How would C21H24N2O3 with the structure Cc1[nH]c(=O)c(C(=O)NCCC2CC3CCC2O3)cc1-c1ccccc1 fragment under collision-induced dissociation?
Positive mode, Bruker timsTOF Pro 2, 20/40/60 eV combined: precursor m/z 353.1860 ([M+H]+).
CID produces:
ions <- data.frame(mz = c(79.055, 107.086, 115.054, 129.070, 156.081, 157.066, 212.071, 229.097, 230.082, 241.098, 335.176, 353.187),
  intensity = c(4, 6, 2, 15, 3, 2, 100, 16, 4, 13, 5, 27))
CCS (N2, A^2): 184.2
